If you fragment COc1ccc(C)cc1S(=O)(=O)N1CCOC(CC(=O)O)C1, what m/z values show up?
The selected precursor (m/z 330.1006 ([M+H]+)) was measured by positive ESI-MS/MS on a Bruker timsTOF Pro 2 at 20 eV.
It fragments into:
330.1004	34	C14H20NO6S+
312.0907	65	C14H18NO5S+
270.0799	193	C12H16NO4S+
206.1181	78
185.0271	392	C8H9O3S+
169.0318	172	C8H9O2S+
153.0372	117
137.0598	49
128.0706	63	C6H10NO2+
127.0630	61	C6H9NO2+
110.0605	999	C6H8NO+
100.0398	81	C4H6NO2+
93.0704	47	C7H9+
91.0550	40	C7H7+
85.0530	37	C4H7NO+
82.0657	46	C5H8N+
Ion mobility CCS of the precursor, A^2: 168.3
